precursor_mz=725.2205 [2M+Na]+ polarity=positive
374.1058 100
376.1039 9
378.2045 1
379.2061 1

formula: C18H17N5OS
rdbe: 13
instrument: Bruker timsTOF Pro 2
collision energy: stepped 20/40/60 eV
ccs: 268.6
